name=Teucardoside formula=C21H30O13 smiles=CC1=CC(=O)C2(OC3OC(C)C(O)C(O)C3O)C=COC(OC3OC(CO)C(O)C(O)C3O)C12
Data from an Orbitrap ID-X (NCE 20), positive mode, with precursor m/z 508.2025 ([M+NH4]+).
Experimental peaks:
(309.119, 3) <C12H21O9+>
(293.103, 8) <C15H17O6+>
(273.097, 3) <C12H17O7+>
(183.066, 21) <C9H11O4+>
(165.055, 100) <C9H9O3+>
(164.092, 5)
(147.065, 10) <C6H11O4+>
(147.044, 3) <C9H7O2+>
(137.060, 7) <C8H9O2+>
(129.055, 17) <C6H9O3+>
(111.044, 6) <C6H7O2+>
(85.028, 9) <C4H5O2+>
